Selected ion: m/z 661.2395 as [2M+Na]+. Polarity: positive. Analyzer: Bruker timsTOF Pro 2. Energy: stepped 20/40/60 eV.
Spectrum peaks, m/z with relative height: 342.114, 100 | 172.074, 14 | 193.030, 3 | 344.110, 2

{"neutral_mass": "319.1242", "precursor_ion": "C34H42N2NaO6S2+", "formula": "C17H21NO3S", "rdbe": "8", "groups": "amide; sulfone; benzene ring; alkyne", "smiles": "C#CCNC(=O)C1(S(=O)(=O)c2cc(C)ccc2C)CCCC1"}
